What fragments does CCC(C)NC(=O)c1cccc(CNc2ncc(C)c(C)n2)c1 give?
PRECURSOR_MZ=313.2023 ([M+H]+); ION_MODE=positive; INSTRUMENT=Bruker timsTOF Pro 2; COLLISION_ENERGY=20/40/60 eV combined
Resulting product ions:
Dominant: 91.055 119.050 240.114 313.203. Intermediate: 106.066 134.061 212.119. Minor: 79.055 107.061 136.088 190.124.
Collision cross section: 181.3
